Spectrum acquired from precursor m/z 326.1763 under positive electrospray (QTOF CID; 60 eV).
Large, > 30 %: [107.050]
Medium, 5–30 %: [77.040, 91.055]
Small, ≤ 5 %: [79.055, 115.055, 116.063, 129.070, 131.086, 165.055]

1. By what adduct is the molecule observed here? [M+H]+
2. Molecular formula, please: C20H23NO3
3. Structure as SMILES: CN(Cc1ccc(OCC(=O)O)cc1)CC1CC1c1ccccc1
